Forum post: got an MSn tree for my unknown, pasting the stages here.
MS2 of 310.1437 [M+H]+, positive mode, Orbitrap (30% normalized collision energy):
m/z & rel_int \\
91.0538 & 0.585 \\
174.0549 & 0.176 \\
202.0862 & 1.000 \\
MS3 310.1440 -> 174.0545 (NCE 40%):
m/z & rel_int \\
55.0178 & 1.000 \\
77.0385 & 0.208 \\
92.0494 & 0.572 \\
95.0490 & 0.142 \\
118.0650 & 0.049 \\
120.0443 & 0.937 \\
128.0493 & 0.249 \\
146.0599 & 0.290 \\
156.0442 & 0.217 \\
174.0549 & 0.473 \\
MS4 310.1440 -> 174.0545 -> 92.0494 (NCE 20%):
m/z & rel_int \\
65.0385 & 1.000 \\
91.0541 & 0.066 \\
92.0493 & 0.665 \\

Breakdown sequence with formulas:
C19H20NO3+ -(C9H12O)-> C10H8NO2+
- Composition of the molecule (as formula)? C19H19NO3
- Output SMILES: O=c1c(CCCOCc2ccccc2)c(O)[nH]c2ccccc12
